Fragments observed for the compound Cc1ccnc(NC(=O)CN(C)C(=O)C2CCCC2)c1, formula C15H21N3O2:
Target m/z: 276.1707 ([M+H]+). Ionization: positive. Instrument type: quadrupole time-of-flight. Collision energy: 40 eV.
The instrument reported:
69.0700:77 92.0496:17 97.0649:27 109.0764:100 121.0766:17 140.1073:7 149.0715:51 162.1027:3 168.1029:61 187.1235:5
CCS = 166.8
